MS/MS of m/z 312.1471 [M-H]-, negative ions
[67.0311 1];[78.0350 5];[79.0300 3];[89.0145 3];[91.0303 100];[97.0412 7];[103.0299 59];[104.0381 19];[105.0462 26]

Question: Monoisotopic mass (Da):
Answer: 313.1539
Question: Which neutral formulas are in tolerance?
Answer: C16H19N5O2 (+1.6 ppm), C12H27NO6S (-4.9 ppm), C10H21F2N5O4 (-5.7 ppm), C15H23NO6 (+5.9 ppm), C13H29ClNO3P (-9.5 ppm); 27 CHNOPSFCl formulas within 10 ppm
Question: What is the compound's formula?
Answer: C16H19N5O2
Question: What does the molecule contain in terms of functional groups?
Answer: amide, nitrile, imidazole
Question: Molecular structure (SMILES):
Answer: CCn1ccnc1C1OCCC1NC(=O)c1cc(C#N)cn1C
Question: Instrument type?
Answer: Bruker timsTOF Pro 2
Question: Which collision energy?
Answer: 60 eV
Question: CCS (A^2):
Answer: 176.6
